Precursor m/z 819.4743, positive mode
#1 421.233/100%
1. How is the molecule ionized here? [2M+Na]+
2. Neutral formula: C21H30N6O2
3. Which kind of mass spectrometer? Bruker timsTOF Pro 2
4. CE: 60 eV
5. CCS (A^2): 275.4
